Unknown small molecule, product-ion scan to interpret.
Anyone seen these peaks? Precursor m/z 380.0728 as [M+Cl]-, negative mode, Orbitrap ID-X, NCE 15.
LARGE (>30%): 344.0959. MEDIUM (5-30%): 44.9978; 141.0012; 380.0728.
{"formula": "C18H19NO4S", "smiles": "CC(=O)c1cccc(NC(=O)CCCS(=O)(=O)c2ccccc2)c1"}
